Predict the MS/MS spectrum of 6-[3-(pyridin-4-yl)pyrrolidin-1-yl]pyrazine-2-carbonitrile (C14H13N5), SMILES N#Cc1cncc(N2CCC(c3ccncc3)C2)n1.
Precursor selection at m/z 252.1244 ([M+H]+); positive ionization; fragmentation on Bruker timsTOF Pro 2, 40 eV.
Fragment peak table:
mz,intensity,formula
77.040,4,C6H5+
80.050,5,C5H6N+
91.055,5,C7H7+
92.051,4,C6H6N+
103.055,4,C8H7+
104.052,5,C7H6N+
105.058,3,C7H7N+
106.066,12,C7H8N+
117.058,4,C8H7N+
118.066,24,C8H8N+
119.074,12,C8H9N+
120.082,100,C8H10N+
132.081,6,C9H10N+
133.052,8,C6H5N4+
